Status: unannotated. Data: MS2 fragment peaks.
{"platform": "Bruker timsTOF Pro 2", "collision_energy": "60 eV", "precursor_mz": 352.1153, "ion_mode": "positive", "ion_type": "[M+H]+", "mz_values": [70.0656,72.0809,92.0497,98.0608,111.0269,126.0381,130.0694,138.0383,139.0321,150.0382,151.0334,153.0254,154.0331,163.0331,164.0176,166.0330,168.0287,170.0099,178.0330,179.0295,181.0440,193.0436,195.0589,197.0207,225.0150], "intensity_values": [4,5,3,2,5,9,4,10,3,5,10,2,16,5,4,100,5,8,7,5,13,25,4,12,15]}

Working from [M+H]+: M = 352.1153 - 1.0073 = 351.1080 Da.
Formula: C16H21N3O2S2, +1.4 ppm, RDBE 8 (one of 90 candidates at 10 ppm).
Peak-by-peak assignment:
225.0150 C9H9N2OS2+, loss of C7H13NO
197.0207 C8H9N2S2+, loss of C8H13NO2
193.0436 C9H9N2OS+, loss of C7H13NOS
181.0440 C8H9N2OS+, loss of C8H13NOS
178.0330 C9H8NOS+, loss of C7H14N2OS
154.0331 C7H8NOS+, loss of C9H14N2OS
151.0334 C7H7N2S+, loss of C9H15NO2S
138.0383 C7H8NS+, loss of C9H14N2O2S
126.0381 C6H8NS+, loss of C10H14N2O2S
Structural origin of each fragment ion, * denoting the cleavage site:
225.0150 *SCc1nc2sc(C)c(C)c2c(=O)[nH]1
193.0436 *Cc1nc2sc(C)c(C)c2c(=O)[nH]1
181.0440 *c1nc2sc(C)c(C)c2c(=O)[nH]1
154.0331 *CSC(*)C(=O)N1CCCC1
The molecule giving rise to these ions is C(SC(C)C(=O)N1CCCC1)c1nc2sc(C)c(C)c2c(=O)[nH]1 (C16H21N3O2S2).
